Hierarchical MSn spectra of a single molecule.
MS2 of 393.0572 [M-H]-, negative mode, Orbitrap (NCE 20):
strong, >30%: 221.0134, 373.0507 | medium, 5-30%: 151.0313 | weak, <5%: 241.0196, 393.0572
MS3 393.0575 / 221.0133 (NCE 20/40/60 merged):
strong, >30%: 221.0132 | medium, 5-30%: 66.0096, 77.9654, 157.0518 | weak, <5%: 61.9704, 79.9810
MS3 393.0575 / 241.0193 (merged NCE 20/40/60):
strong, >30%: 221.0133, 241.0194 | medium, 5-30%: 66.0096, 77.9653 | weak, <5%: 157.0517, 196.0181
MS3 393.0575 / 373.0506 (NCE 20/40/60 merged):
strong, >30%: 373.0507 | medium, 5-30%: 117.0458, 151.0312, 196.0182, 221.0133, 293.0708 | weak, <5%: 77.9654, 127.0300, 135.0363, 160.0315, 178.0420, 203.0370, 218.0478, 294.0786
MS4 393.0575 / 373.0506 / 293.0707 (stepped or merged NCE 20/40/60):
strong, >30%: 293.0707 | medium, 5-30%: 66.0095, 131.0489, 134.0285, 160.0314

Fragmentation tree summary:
C15H11F2N6O3S-, minus C7H6F2N2O gives C8H5N4O2S-
C15H11F2N6O3S-, minus FH gives C15H10FN6O3S-, minus H2NO2S gives C15H8FN5O-
1. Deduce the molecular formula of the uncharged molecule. C15H12F2N6O3S
2. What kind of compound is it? Benzenesulfonamides
3. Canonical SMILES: Nc1nc(Nc2ccc(S(N)(=O)=O)cc2)nn1C(=O)c1c(F)cccc1F
